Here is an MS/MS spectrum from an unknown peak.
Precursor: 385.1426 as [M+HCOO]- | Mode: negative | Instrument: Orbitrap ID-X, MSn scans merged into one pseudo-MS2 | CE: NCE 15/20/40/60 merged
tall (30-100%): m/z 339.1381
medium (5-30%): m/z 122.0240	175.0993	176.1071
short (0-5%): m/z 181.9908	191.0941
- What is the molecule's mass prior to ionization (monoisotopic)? 340.1457
- Main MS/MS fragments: 339.1381 C16H23N2O4S-; 181.9908 C7H4NO3S-; 176.1071 C11H14NO-; 175.0993 C11H13NO-
- Formula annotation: C16H24N2O4S
- Structural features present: amide, sulfonamide, benzene ring
- SMILES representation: CC(C)(C)C(=O)Nc1ccc(S(=O)(=O)NCC2CCCO2)cc1
